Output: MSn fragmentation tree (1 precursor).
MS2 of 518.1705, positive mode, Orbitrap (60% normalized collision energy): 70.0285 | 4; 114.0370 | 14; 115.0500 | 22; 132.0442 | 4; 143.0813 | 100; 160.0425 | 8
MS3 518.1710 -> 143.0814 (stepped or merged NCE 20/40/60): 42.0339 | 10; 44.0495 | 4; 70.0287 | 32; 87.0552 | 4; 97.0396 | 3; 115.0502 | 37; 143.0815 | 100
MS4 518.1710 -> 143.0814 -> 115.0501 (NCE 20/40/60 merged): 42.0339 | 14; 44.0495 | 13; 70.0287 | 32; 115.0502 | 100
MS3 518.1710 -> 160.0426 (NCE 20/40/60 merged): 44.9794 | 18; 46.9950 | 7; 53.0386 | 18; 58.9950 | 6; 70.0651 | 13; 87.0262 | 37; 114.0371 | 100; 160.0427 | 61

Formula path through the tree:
C23H28N5O7S+ -(C17H17N3O5S)-> C6H11N2O2+ -(C2H4)-> C4H7N2O2+
C23H28N5O7S+ -(C17H18N4O5)-> C6H10NO2S+
{"adduct": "[M+H]+", "formula": "C23H27N5O7S", "class": "Amino acids, peptides, and analogues", "smiles": "CCN1CCN(C(=O)NC(C(=O)NC2C(=O)N3C2SC(C)(C)C3C(=O)O)c2ccccc2)C(=O)C1=O", "name": "piperacillin"}
